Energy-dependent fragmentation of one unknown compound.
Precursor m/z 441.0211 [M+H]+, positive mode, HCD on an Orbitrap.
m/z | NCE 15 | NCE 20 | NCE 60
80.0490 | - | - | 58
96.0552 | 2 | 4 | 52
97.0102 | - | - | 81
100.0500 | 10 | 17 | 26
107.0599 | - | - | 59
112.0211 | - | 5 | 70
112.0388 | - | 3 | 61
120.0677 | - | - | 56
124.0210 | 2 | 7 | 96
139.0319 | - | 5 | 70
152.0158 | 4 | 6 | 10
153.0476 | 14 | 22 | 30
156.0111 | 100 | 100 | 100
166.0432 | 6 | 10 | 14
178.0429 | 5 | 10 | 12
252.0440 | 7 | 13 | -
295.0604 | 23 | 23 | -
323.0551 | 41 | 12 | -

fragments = 323.0551 C11H11N6O4S+, 295.0604 C10H11N6O3S+, 156.0111 C6H6NO2S+, 152.0158 C7H6NOS+, 112.0211 C5H6NS+
formula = C13H12N8O4S3
class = Beta lactams
smiles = O=C(Cn1cnnn1)NC1C(=O)N2C(C(=O)O)=C(CSc3nncs3)CSC12
name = Ceftezole
